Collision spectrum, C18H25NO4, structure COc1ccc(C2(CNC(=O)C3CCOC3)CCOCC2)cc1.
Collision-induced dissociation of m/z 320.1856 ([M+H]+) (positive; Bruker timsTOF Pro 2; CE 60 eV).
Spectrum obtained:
{"moz": [77.0393,91.0547,115.0548,116.0618,121.0652,127.0548,128.0625,129.0705,131.0496,144.0575,146.0731,158.0731], "i": [126,187,221,117,1000,155,150,179,156,412,188,107], "ann": ["C6H5+","C7H7+","C9H7+","C9H8+","C8H9O+","C10H7+","C10H8+","C10H9+","C9H7O+","C10H8O+","C10H10O+","C11H10O+"]}
